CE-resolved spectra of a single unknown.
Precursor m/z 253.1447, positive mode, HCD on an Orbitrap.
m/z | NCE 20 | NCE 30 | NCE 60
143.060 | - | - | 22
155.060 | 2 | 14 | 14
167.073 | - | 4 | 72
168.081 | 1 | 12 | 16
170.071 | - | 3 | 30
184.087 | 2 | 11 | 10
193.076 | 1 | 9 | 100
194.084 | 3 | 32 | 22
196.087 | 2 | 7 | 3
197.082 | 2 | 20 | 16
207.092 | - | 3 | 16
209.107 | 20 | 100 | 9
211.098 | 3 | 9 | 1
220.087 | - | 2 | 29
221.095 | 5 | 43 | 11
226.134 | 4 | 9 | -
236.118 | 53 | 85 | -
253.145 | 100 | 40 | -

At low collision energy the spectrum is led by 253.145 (C15H17N4+); at high energy, 193.076 (C13H9N2+) takes over.
Which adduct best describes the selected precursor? [M+H]+. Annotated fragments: 236.118 C15H14N3+; 221.095 C14H11N3+; 220.087 C14H10N3+; 209.107 C14H13N2+; 207.092 C14H11N2+; 197.082 C11H9N4+; 194.084 C13H10N2+; 193.076 C13H9N2+. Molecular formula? C15H16N4. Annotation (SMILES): CC1CCN(c2cccc(-n3cccn3)c2C#N)C1.
